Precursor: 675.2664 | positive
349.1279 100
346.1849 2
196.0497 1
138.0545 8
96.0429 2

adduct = [2M+Na]+
formula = C17H18N4O3
precursor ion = C34H36N8NaO6+
smiles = C(#N)c1cccc(-n2ccc(C(=O)N3CC(OC)CC3CO)n2)c1
instrument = Bruker timsTOF Pro 2
collision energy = 60 eV
ccs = 247.8
